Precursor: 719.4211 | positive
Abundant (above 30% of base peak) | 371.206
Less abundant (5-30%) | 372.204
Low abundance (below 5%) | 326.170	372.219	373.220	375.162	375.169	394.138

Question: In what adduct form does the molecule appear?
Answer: [2M+Na]+
Question: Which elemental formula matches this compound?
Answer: C18H28N4O3
Question: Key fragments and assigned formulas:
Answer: 371.206 C18H28N4NaO3+
Question: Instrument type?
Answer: Bruker timsTOF Pro 2
Question: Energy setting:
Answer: 60 eV
Question: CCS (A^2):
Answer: 271.5
